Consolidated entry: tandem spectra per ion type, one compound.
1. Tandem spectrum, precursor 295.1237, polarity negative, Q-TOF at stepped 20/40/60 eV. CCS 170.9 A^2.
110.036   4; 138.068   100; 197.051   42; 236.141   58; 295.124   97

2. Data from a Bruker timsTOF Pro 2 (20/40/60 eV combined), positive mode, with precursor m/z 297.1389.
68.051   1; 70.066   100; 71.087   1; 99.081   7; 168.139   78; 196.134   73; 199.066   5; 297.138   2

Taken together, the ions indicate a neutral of 296.1310 from 295.1237 as [M-H]-; 296.1316 from 297.1389 as [M+H]+.
Question: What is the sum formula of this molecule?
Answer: C13H20N4O2S
Question: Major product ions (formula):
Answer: from the [M-H]- precursor, 197.051 C7H9N4OS-
Question: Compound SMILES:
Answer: CC(C)(C)CC(=O)N1CCCC1C(=O)Nc1nncs1
